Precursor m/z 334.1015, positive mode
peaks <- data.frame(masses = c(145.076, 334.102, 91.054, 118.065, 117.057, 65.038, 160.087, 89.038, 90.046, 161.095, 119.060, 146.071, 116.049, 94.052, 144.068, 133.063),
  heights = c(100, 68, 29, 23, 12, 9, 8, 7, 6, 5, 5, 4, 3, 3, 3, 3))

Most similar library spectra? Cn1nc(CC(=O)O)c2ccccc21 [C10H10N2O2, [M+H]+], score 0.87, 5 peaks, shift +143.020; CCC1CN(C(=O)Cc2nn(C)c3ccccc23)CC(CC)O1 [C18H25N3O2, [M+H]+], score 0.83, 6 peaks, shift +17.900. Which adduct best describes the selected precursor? [M+H]+. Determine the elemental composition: C16H16FN3O2S. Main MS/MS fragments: 161.095 C9H11N3+, 160.087 C9H10N3+, 145.076 C9H9N2+, 118.065 C8H8N+, 117.057 C8H7N+, 91.054 C7H7+, 89.038 C7H5+, 65.038 C5H5+. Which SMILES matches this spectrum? Cc1cc(S(=O)(=O)N2C3CCC2c2cncnc2C3)ccc1F. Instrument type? Orbitrap ID-X, MSn scans merged into one pseudo-MS2. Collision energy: stepped or merged NCE 20/40/45/60.
